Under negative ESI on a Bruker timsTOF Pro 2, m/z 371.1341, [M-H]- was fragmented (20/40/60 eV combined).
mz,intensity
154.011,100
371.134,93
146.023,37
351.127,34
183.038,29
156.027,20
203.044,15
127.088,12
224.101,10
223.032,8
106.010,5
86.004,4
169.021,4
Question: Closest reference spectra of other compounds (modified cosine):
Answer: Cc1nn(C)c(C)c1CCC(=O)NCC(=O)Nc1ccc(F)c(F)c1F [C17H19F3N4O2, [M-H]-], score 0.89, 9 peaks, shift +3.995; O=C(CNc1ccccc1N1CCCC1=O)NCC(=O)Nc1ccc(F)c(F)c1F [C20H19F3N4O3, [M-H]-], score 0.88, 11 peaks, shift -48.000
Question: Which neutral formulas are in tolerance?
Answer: C8H21ClF4N8O2 (+0.4 ppm), C16H19F3N4O3 (+1.2 ppm), C10H21FN6O8 (+2.4 ppm), C20H27Cl2FO (-2.5 ppm), C14H24N6O2S2 (+3.1 ppm); 99 CHNOPSFCl formulas within 10 ppm
Question: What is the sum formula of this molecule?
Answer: C16H19F3N4O3
Question: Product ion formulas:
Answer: 351.127 C16H17F2N4O3-; 203.044 C8H6F3N2O-; 183.038 C8H5F2N2O-; 154.011 C7H2F2NO-; 146.023 C6H3F3N-
Question: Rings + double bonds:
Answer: 8
Question: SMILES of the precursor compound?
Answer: NC(=O)C1CCN(CC(=O)NCC(=O)Nc2ccc(F)c(F)c2F)CC1
